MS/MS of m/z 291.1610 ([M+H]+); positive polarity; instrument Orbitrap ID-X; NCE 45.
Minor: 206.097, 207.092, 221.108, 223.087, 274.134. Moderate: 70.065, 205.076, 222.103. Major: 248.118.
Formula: C18H18N4
Smiles: c1ccc(-c2nc(N3CCNCC3)nc3ccccc23)cc1
